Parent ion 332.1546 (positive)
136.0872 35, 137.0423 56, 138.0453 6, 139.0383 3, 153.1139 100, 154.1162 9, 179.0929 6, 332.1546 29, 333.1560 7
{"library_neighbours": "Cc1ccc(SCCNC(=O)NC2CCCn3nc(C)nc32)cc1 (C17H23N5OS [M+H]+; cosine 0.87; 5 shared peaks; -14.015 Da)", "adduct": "[M+H]+", "formula": "C16H21N5OS", "fragments": "153.1139 C7H13N4+; 137.0423 C8H9S+; 136.0872 C7H10N3+", "groups": "urea, thioether, benzene ring", "name": "3-{2-methyl-5H,6H,7H,8H-[1,2,4]triazolo[1,5-a]pyridin-8-yl}-1-{[4-(methylsulfanyl)phenyl]methyl}urea", "smiles": "S(C)c1ccc(CNC(=O)NC2CCCn3nc(C)nc32)cc1", "instrument": "Bruker timsTOF Pro 2", "collision_energy": "20 eV", "ccs": "178.5"}
